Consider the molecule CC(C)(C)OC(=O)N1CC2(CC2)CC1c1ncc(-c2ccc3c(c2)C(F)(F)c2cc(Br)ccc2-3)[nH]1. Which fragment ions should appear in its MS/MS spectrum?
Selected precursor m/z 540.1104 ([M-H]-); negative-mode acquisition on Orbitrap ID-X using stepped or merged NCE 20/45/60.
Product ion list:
> 30 %	78.9181,440.0580 [C22H17BrF2N3-],540.1107 [C27H25BrF2N3O2-]
5–30 %	148.0398,326.0109,344.9834 [C16H8BrF2N2-],369.9792 [C17H7BrF2N3-],386.0103 [C18H11BrF2N3-],438.0420 [C22H15BrF2N3-],466.0371 [C23H15BrF2N3O-]
≤ 5 %	41.9979 [CNO-],57.0339,300.0334,324.9766,371.0002 [C18H10BrF2N2-],423.0296 [C22H14BrF2N2-],496.0880
